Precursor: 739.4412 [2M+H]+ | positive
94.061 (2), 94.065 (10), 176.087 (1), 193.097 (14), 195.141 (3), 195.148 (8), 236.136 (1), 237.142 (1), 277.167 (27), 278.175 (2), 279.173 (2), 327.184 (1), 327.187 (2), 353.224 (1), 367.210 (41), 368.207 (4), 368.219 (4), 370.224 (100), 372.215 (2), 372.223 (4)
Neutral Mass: 369.2165
Formula: C20H27N5O2
Fragments: 370.224 C20H28N5O2+; 368.207 C20H26N5O2+; 277.167 C14H21N4O2+; 193.097 C10H13N2O2+; 94.065 C6H8N+
Smiles: O=C(c1nn(C)c2c1CC(C)OC2C)N1CCN(Cc2cccnc2)CC1
Instrument: Bruker timsTOF Pro 2
Collision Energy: stepped 20/40/60 eV
Ccs: 283.1
